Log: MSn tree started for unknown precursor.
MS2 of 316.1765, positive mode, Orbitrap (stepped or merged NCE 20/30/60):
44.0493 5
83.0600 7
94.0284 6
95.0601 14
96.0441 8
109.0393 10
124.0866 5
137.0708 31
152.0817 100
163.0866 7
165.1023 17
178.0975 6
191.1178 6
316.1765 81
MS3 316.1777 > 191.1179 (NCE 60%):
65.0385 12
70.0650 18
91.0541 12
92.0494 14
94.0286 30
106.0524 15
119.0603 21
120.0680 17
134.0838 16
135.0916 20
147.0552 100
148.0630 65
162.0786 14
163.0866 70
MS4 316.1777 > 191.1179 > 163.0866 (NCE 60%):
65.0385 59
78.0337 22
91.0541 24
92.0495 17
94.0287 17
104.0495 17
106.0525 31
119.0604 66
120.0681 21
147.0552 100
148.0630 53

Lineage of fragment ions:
C16H22N5O2+ -(C5H7N3O)-> C11H15N2O+ -(C2H4)-> C9H11N2O+
Identify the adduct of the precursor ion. [M+H]+. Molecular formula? C16H21N5O2. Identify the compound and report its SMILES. CCOc1cccc(N2CCN(c3nccc(OC)n3)CC2)n1.
